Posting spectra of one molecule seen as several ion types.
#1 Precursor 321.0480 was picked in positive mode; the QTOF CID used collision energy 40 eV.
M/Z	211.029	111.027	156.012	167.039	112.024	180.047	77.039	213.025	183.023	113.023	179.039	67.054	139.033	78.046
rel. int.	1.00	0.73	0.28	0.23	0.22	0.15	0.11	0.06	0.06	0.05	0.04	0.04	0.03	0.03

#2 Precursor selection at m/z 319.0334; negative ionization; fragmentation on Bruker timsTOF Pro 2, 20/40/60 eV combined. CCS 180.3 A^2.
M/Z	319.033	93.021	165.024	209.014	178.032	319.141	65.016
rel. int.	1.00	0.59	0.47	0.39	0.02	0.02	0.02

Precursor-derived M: 320.0407 from 321.0480 as [M+H]+, 320.0407 from 319.0334 as [M-H]-.
1. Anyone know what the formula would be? C13H12N4O2S2
2. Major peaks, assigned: from the [M+H]+ precursor, 211.029 C7H7N4O2S+, 179.039 C7H7N4S+, 167.039 C6H7N4S+, 156.012 C6H6NO2S+, 111.027 C6H7S+
3. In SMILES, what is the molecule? Cc1nc(-c2nnc[nH]2)sc1C(=O)OCCc1cccs1
4. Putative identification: 2-(thiophen-2-yl)ethyl 4-methyl-2-(4H-1,2,4-triazol-3-yl)-1,3-thiazole-5-carboxylate
